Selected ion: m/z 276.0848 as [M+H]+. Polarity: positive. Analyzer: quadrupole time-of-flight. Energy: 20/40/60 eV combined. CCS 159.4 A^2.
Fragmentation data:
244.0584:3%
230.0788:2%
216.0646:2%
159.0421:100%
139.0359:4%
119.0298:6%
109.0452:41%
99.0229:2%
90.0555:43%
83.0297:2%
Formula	C12H12F3NO3
Name	methyl 2-{2-[4-(trifluoromethyl)phenyl]acetamido}acetate
Smiles	COC(=O)CNC(=O)Cc1ccc(C(F)(F)F)cc1
